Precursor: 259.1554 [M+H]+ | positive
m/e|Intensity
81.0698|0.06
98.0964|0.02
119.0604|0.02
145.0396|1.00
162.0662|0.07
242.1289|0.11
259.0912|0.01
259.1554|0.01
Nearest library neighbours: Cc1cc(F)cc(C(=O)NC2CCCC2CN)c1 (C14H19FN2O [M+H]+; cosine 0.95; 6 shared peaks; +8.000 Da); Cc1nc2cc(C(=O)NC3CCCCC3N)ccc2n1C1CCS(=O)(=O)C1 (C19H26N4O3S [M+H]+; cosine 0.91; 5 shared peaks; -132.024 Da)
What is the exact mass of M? 258.1481
Based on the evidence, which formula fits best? C14H18N4O
What's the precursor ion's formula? C14H19N4O+
Major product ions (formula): 242.1289 C14H16N3O+; 162.0662 C8H8N3O+; 145.0396 C8H5N2O+; 81.0698 C6H9+
Which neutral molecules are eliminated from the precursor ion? H3N (ammonia) to 242.1289
Anyone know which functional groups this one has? amide, primary amine, pyridine, pyrazole
Structure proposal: NC1CCC(NC(=O)c2cnn3ccccc23)CC1
Instrument: Orbitrap ID-X
Which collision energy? NCE 30%
